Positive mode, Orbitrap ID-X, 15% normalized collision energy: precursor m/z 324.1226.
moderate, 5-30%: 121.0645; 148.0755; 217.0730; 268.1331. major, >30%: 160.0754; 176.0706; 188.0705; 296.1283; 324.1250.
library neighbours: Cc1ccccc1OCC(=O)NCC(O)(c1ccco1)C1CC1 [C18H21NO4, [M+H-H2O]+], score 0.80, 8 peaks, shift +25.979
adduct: [M+H-H2O]+
candidate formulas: C9H17F2N7O5 (-0.1 ppm), C7H19F4N7O2S (+0.5 ppm), C19H19NO5 (-1.3 ppm), C13H20N5O4P (+1.8 ppm), C12H21F6NOS (+3.2 ppm); 29 CHNOPSFCl formulas within 5 ppm
formula: C19H19NO5
fragments: 296.1283 C18H18NO3+, 268.1331 C17H18NO2+, 217.0730 C12H11NO3+, 188.0705 C11H10NO2+, 176.0706 C10H10NO2+, 160.0754 C10H10NO+, 148.0755 C9H10NO+, 121.0645 C8H9O+
neutral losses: CO (carbon monoxide) to 296.1283
smiles: Cc1ccccc1OCC(=O)NCC(O)(c1ccoc1)c1ccco1
